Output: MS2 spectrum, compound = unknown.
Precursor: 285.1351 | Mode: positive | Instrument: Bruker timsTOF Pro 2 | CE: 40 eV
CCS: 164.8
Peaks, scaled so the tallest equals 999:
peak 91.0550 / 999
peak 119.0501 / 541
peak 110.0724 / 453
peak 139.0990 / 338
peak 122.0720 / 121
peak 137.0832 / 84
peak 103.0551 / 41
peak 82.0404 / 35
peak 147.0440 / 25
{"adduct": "[M+H]+", "neutral_mass": "284.1273", "precursor_ion": "C15H17N4O2+", "fragments": "119.0501 C8H7O+; 110.0724 C5H8N3+; 91.0550 C7H7+", "diagnostic_ions": "91.0550 = benzyl/tropylium", "formula": "C15H16N4O2", "rdbe": "10", "groups": "amide; benzene ring; pyrrolidine", "smiles": "O=C(C1Cc2ccccc2O1)N1CCC(c2nnc[nH]2)C1"}
